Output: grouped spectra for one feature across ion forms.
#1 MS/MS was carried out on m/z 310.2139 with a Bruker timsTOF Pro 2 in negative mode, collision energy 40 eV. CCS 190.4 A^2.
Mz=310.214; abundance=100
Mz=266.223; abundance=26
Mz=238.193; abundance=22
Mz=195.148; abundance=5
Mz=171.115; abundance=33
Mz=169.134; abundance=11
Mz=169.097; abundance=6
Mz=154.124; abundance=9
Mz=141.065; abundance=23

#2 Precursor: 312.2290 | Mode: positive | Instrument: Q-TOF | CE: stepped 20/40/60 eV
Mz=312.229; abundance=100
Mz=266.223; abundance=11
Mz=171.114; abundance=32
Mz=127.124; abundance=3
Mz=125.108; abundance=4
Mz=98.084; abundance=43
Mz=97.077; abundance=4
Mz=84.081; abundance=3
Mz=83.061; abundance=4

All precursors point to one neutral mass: 311.2212 from 310.2139 as [M-H]-; 311.2217 from 312.2290 as [M+H]+.
Q: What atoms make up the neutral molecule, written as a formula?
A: C16H29N3O3
Q: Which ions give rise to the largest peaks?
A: from the [M+H]+ precursor, 266.223 C15H28N3O+; 171.114 C8H15N2O2+; 125.108 C7H13N2+; 98.084 C5H10N2+; 97.077 C5H9N2+
Q: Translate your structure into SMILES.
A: CC1CCCC(NC(=O)CN2CCN(C(C)C(=O)O)CC2)C1
Q: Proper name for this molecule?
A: 2-(4-{[(3-methylcyclohexyl)carbamoyl]methyl}piperazin-1-yl)propanoic acid
